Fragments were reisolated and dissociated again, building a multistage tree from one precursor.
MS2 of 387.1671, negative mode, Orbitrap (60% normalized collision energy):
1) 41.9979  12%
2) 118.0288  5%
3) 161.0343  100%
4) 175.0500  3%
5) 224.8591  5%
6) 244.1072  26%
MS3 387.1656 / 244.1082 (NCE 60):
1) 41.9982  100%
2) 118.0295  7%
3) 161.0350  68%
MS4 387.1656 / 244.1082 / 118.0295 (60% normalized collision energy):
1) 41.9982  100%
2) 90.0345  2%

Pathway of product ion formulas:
C19H23N4O5-, minus C6H9NO3 gives C13H14N3O2-
How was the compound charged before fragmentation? [M-H]-. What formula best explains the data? C19H24N4O5. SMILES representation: CCOC(=O)C(C)NC(=O)N1CCC(n2c(=O)[nH]c3ccccc3c2=O)CC1. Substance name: ethyl 2-(4-(2,4-dioxo-1,2-dihydroquinazolin-3(4H)-yl)piperidine-1-carboxamido)propanoate.
